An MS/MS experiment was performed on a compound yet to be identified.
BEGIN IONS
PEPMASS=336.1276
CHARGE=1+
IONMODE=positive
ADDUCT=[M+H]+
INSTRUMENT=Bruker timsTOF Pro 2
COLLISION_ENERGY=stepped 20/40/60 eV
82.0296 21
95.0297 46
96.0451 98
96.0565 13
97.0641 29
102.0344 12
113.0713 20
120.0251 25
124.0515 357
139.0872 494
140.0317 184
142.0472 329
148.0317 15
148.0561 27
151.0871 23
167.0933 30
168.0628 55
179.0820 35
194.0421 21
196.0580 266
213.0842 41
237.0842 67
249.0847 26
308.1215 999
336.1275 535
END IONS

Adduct [M+H]+ -> M = 336.1276 - 1.0073 = 335.1203 Da
Within 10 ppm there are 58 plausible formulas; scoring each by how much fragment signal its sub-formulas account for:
C12H16F3N5O3 -0.6 ppm, 100%
C13H20F2N3O3P -2.1 ppm, 99%
C15H15F2N5O2 +2.8 ppm, 100%
Both C15H15F2N5O2 and C12H16F3N5O3 account for the product ions equally. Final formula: C15H15F2N5O2 (+2.8 ppm, RDBE 10).
With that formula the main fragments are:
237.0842 C12H11F2N2O+, loss of C3H5N3O
213.0842 C10H11F2N2O+, loss of C5H5N3O
196.0580 C10H8F2NO+, loss of C5H8N4O
168.0628 C9H8F2N+, loss of C6H8N4O2
167.0933 C7H11N4O+, loss of C8H5F2NO
142.0472 C7H6F2N+, loss of C8H10N4O2
140.0317 C7H4F2N+, loss of C8H12N4O2
Everything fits N-[1-(2,6-difluorophenyl)-2-oxopyrrolidin-3-yl]-2-(1-methyl-1H-1,2,3-triazol-5-yl)acetamide, C15H15F2N5O2, SMILES Cn1nncc1CC(=O)NC1CCN(c2c(F)cccc2F)C1=O.
